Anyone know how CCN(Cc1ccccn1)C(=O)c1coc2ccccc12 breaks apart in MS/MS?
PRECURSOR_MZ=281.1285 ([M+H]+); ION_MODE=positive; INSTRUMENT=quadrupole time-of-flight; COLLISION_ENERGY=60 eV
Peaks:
large (30-100%): 145.029 89.039. medium (5-30%): 117.034. small (0-5%): 63.023.
CCS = 164.9
